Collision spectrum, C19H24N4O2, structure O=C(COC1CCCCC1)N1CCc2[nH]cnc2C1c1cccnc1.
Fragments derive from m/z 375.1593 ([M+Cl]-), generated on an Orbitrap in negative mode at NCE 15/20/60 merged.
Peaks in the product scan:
• peak 44.998 I=0.196
• peak 74.024 I=0.241 = C2H4NO2-
• peak 168.056 I=0.196
• peak 170.072 I=0.193 = C10H8N3-
• peak 339.182 I=1.000 = C19H23N4O2-
• peak 375.160 I=0.148
